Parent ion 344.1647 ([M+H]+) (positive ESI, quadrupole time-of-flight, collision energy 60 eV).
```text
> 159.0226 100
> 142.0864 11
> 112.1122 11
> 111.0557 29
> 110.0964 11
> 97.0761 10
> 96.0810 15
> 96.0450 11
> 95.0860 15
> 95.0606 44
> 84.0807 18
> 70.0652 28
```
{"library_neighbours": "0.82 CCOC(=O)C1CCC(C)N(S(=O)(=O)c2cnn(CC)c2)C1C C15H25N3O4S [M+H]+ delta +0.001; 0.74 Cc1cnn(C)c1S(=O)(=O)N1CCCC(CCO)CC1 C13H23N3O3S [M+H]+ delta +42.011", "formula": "C15H25N3O4S", "fragments": "159.0226 C5H7N2O2S+, 95.0606 C5H7N2+, 70.0652 C4H8N+", "diagnostic_ions": "84.0807 = tetrahydropyridinium (piperidine type)", "groups": "ester; sulfonamide; piperidine; pyrazole", "smiles": "CCOC(=O)C1CCC(C)N(S(=O)(=O)c2cnn(C)c2C)C1C", "name": "rac-ethyl (2R,3R,6S)-1-[(1,5-dimethyl-1H-pyrazol-4-yl)sulfonyl]-2,6-dimethylpiperidine-3-carboxylate"}
